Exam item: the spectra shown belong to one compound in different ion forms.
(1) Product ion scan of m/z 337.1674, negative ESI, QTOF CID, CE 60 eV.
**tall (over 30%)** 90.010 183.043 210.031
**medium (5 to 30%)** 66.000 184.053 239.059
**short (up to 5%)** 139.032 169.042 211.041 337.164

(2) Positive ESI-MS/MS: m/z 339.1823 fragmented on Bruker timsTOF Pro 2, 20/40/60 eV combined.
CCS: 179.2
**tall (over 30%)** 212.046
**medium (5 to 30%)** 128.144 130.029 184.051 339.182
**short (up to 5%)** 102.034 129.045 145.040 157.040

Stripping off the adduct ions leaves 338.1747 from 337.1674 as [M-H]-, 338.1750 from 339.1823 as [M+H]+.
{"formula": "C19H22N4O2", "fragments": "from the [M-H]- precursor, 239.059 C12H7N4O2-; 210.031 C11H4N3O2-; 184.053 C10H6N3O-", "smiles": "CC1(C)CCCN(C(=O)c2c[nH]n3c2nc(=O)c2ccccc23)CC1", "name": "3-(4,4-dimethylazepane-1-carbonyl)-1H,5H-pyrazolo[1,5-a]quinazolin-5-one"}
